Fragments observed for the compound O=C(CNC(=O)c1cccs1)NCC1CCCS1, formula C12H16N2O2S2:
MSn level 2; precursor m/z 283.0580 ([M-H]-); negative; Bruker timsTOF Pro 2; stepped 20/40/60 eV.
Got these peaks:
mz <- c(82.996, 99.020, 165.067, 171.060, 199.055, 249.071, 283.059)
rel_int <- c(14, 11, 5, 7, 100, 5, 40)
